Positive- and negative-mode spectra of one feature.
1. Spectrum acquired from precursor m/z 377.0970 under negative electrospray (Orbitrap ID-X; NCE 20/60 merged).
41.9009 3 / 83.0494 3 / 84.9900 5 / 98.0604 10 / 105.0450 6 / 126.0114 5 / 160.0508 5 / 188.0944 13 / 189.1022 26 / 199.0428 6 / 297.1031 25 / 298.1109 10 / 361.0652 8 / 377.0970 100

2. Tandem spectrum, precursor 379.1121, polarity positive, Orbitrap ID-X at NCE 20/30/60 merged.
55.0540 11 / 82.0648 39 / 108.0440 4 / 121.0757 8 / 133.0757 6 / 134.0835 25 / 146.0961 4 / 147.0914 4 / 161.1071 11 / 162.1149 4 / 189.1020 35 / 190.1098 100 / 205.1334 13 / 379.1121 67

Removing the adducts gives 378.1043 from 377.0970 as [M-H]-, 378.1048 from 379.1121 as [M+H]+.
Q: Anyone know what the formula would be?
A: C18H19FN2O4S
Q: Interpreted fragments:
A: from the [M-H]- precursor, 361.0652 C17H14FN2O4S-; 189.1022 C11H13N2O-; 105.0450 C6H5N2-; 98.0604 C5H8NO-
Q: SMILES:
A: COc1ccc(F)cc1S(=O)(=O)Nc1ccc(N2CCCCC2=O)cc1
